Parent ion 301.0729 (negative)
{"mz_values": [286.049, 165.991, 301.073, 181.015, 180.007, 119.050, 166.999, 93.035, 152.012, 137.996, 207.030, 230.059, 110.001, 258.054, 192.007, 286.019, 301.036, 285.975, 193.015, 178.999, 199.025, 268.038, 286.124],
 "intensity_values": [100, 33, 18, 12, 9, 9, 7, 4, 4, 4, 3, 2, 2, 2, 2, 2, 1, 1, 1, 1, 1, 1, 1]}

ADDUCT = [M-H]-
NEUTRAL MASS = 302.0790
FORMULA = C16H14O6
FRAGMENTS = 286.049 C15H10O6-, 181.015 C8H5O5-, 180.007 C8H4O5-, 165.991 C7H2O5-, 119.050 C8H7O-
CLASS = Flavonoids
NP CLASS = Shikimates and Phenylpropanoids; Flavonoids; Flavanones
SMILES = COc1c(O)cc2c(c1O)C(=O)CC(c1ccc(O)cc1)O2
NAME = 6-Methoxynaringenin
INSTRUMENT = Orbitrap ID-X
COLLISION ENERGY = NCE 30
